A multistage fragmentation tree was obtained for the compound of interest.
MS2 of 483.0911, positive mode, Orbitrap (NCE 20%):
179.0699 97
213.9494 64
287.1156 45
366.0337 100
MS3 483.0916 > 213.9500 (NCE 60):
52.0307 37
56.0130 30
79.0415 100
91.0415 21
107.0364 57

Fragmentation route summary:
C24H24BrN2O4+ -(C17H19NO2)-> C7H5BrNO2+
Q: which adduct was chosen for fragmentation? [M+H]+. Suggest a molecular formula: C24H23BrN2O4. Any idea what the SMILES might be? CCOc1ccc(C(CNC(=O)c2ccc(Br)o2)c2c[nH]c3ccccc23)cc1OC.
